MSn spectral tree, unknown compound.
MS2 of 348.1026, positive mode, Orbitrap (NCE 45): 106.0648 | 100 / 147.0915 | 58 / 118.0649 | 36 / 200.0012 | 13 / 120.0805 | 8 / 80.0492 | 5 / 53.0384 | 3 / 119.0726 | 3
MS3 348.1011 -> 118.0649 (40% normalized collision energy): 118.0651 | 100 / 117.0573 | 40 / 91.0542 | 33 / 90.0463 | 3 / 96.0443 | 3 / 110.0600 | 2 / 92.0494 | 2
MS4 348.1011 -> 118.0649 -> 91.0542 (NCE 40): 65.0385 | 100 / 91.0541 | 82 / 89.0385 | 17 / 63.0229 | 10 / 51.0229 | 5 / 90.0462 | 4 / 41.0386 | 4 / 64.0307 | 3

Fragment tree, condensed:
C16H18N3O4S+ -(C8H10N2O4S)-> C8H8N+ -(CHN)-> C7H7+
Question: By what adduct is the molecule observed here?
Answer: [M+H]+
Question: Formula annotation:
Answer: C16H17N3O4S
Question: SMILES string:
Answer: Cc1cccc([N+](=O)[O-])c1S(=O)(=O)N1CCC(c2ccccn2)C1
